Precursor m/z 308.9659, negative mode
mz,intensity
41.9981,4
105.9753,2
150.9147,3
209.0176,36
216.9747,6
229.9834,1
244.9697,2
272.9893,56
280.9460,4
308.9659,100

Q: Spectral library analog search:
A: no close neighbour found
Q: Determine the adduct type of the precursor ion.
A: [M-H]-
Q: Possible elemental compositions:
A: C12H8ClN2O2PS (-0.3 ppm), C13H8Cl2N2OS (-0.8 ppm), C11H4ClFN4O2S (+1.4 ppm), C9H3N4O7P (-2.4 ppm), C9H9ClFN2O3PS (-4.0 ppm); 34 CHNOPSFCl formulas within 5 ppm
Q: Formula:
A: C13H8Cl2N2OS
Q: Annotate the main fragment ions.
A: 280.9460 C12H5Cl2NOS-, 272.9893 C13H6ClN2OS-, 216.9747 C11H4ClNS-, 209.0176 C12H5N2S-, 41.9981 CNO-
Q: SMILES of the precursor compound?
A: O=C1CN=C(c2ccccc2Cl)c2cc(Cl)sc2N1
Q: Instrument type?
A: Orbitrap ID-X, MSn scans merged into one pseudo-MS2
Q: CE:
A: merged NCE 20/30/40/60
